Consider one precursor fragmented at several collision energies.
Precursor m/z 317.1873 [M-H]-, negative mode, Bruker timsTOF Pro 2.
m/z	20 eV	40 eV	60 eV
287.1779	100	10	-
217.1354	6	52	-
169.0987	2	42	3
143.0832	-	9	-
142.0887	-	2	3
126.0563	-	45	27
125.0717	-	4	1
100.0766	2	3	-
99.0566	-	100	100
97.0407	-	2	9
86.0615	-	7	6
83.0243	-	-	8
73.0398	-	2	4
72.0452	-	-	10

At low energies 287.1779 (C17H23N2O2-) dominates the spectrum; 99.0566 (C4H7N2O-) does so at high energies.
Q: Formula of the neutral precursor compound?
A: C18H26N2O3
Q: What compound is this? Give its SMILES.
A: Cc1ccccc1C1CC(NC(=O)C(CO)NC(=O)C(C)C)C1
Q: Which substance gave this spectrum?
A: (2S)-3-hydroxy-2-(2-methylpropanamido)-N-[(1r,3r)-3-(2-methylphenyl)cyclobutyl]propanamide
